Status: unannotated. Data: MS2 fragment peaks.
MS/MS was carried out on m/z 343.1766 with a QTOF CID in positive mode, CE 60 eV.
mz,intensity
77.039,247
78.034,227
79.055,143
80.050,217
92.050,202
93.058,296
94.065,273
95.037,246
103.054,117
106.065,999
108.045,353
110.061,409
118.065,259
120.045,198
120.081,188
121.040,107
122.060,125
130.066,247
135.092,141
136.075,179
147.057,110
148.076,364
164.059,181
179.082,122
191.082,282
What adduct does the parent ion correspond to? [M+H]+
What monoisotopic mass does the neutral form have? 342.1692
The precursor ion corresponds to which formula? C18H23N4O3+
Fragment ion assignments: 148.076 C9H10NO+, 110.061 C6H8NO+, 106.065 C7H8N+
Deduce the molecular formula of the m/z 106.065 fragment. C7H8N+
Neutral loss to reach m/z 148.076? C9H13N3O2
Which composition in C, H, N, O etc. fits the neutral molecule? C18H22N4O3
Note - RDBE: 10
What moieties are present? methoxy, urea, pyridine
SMILES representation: COc1cnccc1C(C)NC(=O)NC1CCOC1c1cccnc1
